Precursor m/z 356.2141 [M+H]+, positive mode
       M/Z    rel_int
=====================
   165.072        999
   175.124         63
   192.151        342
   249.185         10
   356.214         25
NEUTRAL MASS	355.2060
CANDIDATE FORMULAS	C18H27F2N3O2 (-0.9 ppm), C21H26FN3O (+2.3 ppm), C16H29N5O2S (+7.4 ppm), C11H30ClN9S (+9.8 ppm); 32 CHNOPSFCl formulas within 10 ppm
FORMULA	C21H26FN3O
FRAGMENTS	165.072 C10H10FO+
SMILES	COc1ccc2c(c1F)CCC2NC1CCN(Cc2ccccn2)CC1
INSTRUMENT	Bruker timsTOF Pro 2
COLLISION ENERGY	20 eV
CCS	184.5
